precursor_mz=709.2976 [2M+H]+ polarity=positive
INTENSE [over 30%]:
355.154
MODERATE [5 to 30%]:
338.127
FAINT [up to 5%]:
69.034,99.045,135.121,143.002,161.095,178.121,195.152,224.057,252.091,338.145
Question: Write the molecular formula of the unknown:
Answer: C16H23ClN4O3
Question: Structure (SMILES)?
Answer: Cn1ncc(Cl)c1C(=O)N1CCC(CC2OCCC2C(N)=O)CC1
Question: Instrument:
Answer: Bruker timsTOF Pro 2
Question: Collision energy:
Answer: 20/40/60 eV combined
Question: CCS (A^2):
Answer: 255.5
